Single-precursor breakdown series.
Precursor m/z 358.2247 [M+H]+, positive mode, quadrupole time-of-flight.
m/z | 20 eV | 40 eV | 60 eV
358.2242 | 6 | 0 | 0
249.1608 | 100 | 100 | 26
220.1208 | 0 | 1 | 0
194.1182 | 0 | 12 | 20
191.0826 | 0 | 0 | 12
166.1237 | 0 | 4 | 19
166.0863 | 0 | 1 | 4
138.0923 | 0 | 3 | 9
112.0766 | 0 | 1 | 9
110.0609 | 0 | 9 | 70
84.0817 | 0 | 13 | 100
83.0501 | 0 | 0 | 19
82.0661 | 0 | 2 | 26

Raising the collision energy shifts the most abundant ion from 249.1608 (C14H21N2O2+) to 84.0817 (C5H10N+).
{"fragments": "249.1608 C14H21N2O2+, 194.1182 C11H16NO2+, 191.0826 C10H11N2O2+, 110.0609 C6H8NO+, 84.0817 C5H10N+, 83.0501 C5H7O+, 82.0661 C5H8N+", "formula": "C19H27N5O2", "smiles": "CCc1noc(CC)c1CC(=O)N1CCCC1Cn1cc(C2CC2)nn1"}
